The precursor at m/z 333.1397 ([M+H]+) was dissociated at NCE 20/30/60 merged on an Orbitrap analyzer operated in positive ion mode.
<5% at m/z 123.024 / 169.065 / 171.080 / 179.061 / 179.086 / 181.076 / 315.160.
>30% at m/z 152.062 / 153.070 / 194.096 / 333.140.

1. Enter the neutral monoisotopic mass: 332.1325
2. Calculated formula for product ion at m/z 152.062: C12H8+
3. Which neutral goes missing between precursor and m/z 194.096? C7H6FNO
4. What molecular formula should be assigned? C21H17FN2O
5. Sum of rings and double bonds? 14
6. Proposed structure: CC(=NNC(=O)c1cccc(F)c1)c1ccc(-c2ccccc2)cc1
